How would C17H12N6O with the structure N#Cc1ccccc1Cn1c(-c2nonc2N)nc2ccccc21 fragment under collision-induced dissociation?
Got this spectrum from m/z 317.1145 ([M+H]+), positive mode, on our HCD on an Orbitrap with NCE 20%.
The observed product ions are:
Strong (30-100%): m/z 317.1143
Medium (5-30%): m/z 116.0493; 158.0711; 259.0978; 275.0929
Weak (0-5%): m/z 160.0504; 171.0664; 174.0661
